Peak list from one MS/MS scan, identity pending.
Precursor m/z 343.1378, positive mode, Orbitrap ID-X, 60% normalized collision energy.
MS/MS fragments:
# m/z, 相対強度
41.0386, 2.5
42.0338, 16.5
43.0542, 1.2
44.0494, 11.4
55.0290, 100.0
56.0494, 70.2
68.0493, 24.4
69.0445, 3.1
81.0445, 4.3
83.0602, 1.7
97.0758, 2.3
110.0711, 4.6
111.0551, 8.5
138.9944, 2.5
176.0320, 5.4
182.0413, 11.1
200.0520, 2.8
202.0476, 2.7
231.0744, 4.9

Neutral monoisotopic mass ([M+H]+): 343.1378 - 1.0073 = 342.1305 Da
Of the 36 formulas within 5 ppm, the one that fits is C15H17F3N4O2 (+0.5 ppm, RDBE 8).
Consistent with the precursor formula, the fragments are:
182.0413 C9H6F2NO+, loss of C6H12FN3O
111.0551 C5H7N2O+, loss of C10H11F3N2O
68.0493 C4H6N+, loss of C11H12F3N3O2
56.0494 C3H6N+, loss of C12H12F3N3O2
55.0290 C2H3N2+, loss of C13H15F3N2O2
44.0494 C2H6N+, loss of C13H12F3N3O2
42.0338 C2H4N+, loss of C13H14F3N3O2
Proposed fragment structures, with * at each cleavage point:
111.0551 *c1nc(C(C)C)no1
68.0493 *CN1CC(*)C1
56.0494 *C1CN(*)C1
Solution: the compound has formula C15H17F3N4O2 and SMILES CC(C)c1noc(CN2CC(Oc3ccnc(C(F)(F)F)c3)C2)n1.
